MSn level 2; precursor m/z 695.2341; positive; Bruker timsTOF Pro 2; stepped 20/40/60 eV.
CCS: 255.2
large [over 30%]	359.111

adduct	[2M+Na]+
formula	C18H16N4O3
fragments	359.111 C18H16N4NaO3+
